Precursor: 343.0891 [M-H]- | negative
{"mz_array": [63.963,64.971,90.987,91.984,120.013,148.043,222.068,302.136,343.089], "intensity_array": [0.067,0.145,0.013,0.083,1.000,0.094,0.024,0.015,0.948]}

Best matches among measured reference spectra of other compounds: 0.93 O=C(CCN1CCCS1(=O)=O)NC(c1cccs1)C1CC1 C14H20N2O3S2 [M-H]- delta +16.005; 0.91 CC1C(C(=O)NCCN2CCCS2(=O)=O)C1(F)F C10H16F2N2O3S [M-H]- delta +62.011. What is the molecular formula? C15H21ClN2O3S. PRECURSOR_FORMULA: C15H20ClN2O3S-. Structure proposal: CC(C)(NC(=O)CCN1CCCS1(=O)=O)c1cccc(Cl)c1. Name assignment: N-[2-(3-chlorophenyl)propan-2-yl]-3-(1,1-dioxo-1lambda6,2-thiazolidin-2-yl)propanamide. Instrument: Bruker timsTOF Pro 2. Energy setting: 20/40/60 eV combined. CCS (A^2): 178.2.
